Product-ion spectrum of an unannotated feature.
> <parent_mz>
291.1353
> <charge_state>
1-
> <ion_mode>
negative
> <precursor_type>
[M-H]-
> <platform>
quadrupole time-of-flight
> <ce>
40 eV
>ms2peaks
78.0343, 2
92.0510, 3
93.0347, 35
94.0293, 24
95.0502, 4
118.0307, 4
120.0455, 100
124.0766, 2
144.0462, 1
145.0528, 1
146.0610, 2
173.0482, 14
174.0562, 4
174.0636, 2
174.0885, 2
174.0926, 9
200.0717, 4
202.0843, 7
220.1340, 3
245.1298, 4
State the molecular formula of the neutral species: C15H20N2O4. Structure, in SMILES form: CN(C)CC1(C(=O)N2CCc3occc3C2C(=O)O)CC1. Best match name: 5-{1-[(dimethylamino)methyl]cyclopropanecarbonyl}-4H,5H,6H,7H-furo[3,2-c]pyridine-4-carboxylic acid.
